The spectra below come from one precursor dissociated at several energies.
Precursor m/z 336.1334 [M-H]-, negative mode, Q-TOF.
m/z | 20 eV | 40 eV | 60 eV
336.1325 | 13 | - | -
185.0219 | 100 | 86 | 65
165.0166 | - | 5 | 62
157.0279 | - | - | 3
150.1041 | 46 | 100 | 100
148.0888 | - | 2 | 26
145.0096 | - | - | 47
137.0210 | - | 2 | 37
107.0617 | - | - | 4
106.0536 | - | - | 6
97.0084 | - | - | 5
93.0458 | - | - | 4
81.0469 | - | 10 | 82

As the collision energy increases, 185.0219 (C9H4F3O-) gives way to 150.1041 (C8H12N3-) as the dominant ion.
- Main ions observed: 185.0219 C9H4F3O-, 165.0166 C9H3F2O-, 150.1041 C8H12N3-, 145.0096 C9H2FO-, 137.0210 C8H3F2-
- Proposed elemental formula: C17H18F3N3O
- Inferred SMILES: FC(F)(F)c1ccc(CC(=O)N2CCCC(c3ccn[nH]3)C2)cc1
- Best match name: 1-[3-(1H-pyrazol-5-yl)piperidin-1-yl]-2-[4-(trifluoromethyl)phenyl]ethan-1-one
